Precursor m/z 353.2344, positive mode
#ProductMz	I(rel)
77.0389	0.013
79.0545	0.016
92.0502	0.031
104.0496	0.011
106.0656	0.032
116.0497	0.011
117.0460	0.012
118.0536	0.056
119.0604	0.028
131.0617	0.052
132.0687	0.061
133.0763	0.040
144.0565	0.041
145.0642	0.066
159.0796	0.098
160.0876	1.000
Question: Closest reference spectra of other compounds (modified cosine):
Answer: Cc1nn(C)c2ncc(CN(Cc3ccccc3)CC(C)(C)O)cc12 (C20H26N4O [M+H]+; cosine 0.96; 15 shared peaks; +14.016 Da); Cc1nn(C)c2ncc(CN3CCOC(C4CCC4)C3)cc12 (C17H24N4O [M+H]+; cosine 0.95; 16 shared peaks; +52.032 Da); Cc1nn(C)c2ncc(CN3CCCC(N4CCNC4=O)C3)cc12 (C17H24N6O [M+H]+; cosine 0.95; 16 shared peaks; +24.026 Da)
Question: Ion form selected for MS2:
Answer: [M+H]+
Question: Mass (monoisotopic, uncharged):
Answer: 352.2263
Question: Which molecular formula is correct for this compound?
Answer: C21H28N4O
Question: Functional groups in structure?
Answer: alcohol, tertiary amine, benzene ring, pyridine, pyrazole
Question: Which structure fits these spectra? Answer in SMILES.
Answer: CCC(C)(O)CN(Cc1ccccc1)Cc1cnc2c(c1)c(C)nn2C
Question: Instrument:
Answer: Bruker timsTOF Pro 2
Question: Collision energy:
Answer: 60 eV
Question: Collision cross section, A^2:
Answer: 187.8
